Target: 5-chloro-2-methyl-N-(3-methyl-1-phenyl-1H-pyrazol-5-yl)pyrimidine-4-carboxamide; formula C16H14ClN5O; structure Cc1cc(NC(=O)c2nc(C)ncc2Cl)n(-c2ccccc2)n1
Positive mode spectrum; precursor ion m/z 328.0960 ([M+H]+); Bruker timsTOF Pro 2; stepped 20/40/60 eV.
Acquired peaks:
# strong
200.083 328.097
# medium
117.057 129.022 131.061 159.056
# weak
132.045
CCS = 174.4
